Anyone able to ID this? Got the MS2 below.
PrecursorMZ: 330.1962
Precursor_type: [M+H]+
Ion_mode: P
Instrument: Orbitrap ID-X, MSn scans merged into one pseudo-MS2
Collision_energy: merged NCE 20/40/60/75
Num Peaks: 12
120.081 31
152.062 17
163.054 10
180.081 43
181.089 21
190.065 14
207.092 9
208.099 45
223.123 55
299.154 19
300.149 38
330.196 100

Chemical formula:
C22H23N3
Chemical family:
Benzenoids / Benzene and substituted derivatives
Functional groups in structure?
aniline nitrogen, benzene ring
Compound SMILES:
c1(C)cc(C(=C2C=CC(=N)C(C)=C2)c2ccc(N)c(C)c2)ccc1N
What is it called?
new fuchsin free base
